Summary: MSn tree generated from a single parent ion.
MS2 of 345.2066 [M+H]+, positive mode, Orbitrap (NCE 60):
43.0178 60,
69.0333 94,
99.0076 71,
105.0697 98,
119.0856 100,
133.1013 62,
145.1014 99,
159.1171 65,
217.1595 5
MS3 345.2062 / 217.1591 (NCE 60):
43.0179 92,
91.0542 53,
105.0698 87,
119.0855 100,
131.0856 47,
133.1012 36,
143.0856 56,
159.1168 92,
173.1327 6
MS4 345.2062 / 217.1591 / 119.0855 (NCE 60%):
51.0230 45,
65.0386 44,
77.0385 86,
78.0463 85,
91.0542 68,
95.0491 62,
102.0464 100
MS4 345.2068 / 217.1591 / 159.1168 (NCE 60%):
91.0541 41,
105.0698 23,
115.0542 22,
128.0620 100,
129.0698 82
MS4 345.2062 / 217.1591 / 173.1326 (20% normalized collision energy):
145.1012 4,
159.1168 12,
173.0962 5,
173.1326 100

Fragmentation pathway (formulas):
C21H29O4+, minus C6H8O3 gives C15H21O+, minus C6H10O gives C9H11+
C21H29O4+, minus C6H8O3 gives C15H21O+, minus C3H6O gives C12H15+
C21H29O4+, minus C6H8O3 gives C15H21O+, minus C2H4O gives C13H17+
MolecularFormula:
C21H28O4
What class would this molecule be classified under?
Organoheterocyclic compounds > Naphthopyrans
Elucidated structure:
CC1CC(=O)C2=C(O1)OC1(C)CCC3C(C)(C)C=CC(=O)C3(C)C1C2
